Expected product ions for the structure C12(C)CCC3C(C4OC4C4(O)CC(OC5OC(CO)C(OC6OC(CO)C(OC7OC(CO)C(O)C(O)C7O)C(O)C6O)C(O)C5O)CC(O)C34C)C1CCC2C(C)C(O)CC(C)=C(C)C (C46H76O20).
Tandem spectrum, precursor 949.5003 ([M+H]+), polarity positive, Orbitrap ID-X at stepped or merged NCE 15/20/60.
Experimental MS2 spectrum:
{"moz": [607.3845, 571.3628, 427.3208, 409.3103, 391.2997, 275.1490, 113.0958, 95.0852],
 "y": [59, 62, 100, 85, 75, 61, 69, 66]}
